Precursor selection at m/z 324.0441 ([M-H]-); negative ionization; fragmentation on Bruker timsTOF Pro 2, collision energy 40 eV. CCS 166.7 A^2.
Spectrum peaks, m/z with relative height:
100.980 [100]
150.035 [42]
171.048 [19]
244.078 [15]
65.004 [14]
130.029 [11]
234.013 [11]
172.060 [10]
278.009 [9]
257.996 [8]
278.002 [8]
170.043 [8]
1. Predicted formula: C15H13ClFNO4
2. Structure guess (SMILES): CCOC(=O)c1ccc(F)c(C)c1NC(=O)c1ccoc1Cl
3. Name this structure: ethyl 2-(2-chlorofuran-3-amido)-4-fluoro-3-methylbenzoate
